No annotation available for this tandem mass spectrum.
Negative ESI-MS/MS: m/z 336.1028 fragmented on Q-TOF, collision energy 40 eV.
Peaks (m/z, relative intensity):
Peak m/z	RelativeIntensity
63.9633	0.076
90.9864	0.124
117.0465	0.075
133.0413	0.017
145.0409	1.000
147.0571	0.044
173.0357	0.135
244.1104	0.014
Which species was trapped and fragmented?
[M-H]-
Proposed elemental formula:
C15H19N3O4S
Contained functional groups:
amide; sulfone; benzene ring; imidazole
Canonical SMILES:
CC1CCN(C(=O)Cn2c(=O)[nH]c3ccccc32)CCS1(=O)=O
